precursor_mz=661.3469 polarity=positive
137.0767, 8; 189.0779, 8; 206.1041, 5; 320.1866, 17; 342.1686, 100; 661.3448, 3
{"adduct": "[2M+Na]+", "formula": "C18H25NO4", "precursor_ion": "C36H50N2NaO8+", "smiles": "CC(C)COc1ccc(CC(=O)N2CCC(C)(C(=O)O)C2)cc1", "instrument": "Bruker timsTOF Pro 2", "collision_energy": "20/40/60 eV combined", "ccs": "253.0"}
